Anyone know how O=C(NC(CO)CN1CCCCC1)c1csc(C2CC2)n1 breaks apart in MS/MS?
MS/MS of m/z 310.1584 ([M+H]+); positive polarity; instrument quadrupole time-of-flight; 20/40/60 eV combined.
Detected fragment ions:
[68.050, 2]
[83.990, 2]
[97.011, 4]
[98.097, 12]
[123.002, 14]
[124.022, 6]
[124.112, 3]
[142.123, 3]
[151.033, 73]
[152.017, 32]
[153.025, 7]
[225.070, 80]
[227.068, 5]
[310.159, 100]
